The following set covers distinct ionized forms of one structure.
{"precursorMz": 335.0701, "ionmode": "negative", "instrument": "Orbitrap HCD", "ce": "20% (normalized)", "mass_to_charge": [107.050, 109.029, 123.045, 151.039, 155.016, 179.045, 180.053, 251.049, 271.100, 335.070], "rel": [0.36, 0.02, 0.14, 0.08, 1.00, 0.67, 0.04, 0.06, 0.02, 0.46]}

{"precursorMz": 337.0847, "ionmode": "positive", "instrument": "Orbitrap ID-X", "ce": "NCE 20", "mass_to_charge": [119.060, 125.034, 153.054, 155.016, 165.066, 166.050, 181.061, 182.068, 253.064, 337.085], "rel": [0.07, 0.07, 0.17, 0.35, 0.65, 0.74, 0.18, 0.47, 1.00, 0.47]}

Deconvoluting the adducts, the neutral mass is 336.0774 from 335.0701 as [M-H]-, 336.0774 from 337.0847 as [M+H]+.
formula	C15H16N2O5S
fragments	from the [M+H]+ precursor, 253.064 C11H13N2O3S+; 182.068 C8H10N2O3+; 166.050 C8H8NO3+; 165.066 C8H9N2O2+; 155.016 C7H7O2S+
smiles	CC(=O)c1c(NNS(=O)(=O)c2ccc(C)cc2)oc(C)cc1=O
name	N'-(3-acetyl-4-hydroxy-6-methyl-2H-pyran-2-ylidene)-4-methylbenzenesulfonohydrazide
